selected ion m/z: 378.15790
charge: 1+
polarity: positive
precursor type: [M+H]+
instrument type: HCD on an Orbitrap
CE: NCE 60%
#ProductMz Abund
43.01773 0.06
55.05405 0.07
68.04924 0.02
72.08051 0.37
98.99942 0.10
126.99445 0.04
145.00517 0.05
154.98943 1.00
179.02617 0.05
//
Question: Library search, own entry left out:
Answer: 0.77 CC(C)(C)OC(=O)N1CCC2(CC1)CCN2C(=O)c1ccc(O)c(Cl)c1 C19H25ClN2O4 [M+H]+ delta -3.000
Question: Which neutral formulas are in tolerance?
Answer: C19H24ClN3O3 (0.0 ppm), C16H27NO7S (-0.5 ppm), C12H21ClFN9O2 (+4.1 ppm); 45 CHNOPSFCl formulas within 5 ppm
Question: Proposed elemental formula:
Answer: C19H24ClN3O3
Question: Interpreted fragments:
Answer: 154.98943 C7H4ClO2+, 98.99942 C5H4Cl+, 72.08051 C4H10N+, 55.05405 C4H7+, 43.01773 C2H3O+
Question: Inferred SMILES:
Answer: CC(C)Oc1ccc(Cl)cc1C(=O)NC(c1nc(C2CC2)no1)C(C)C
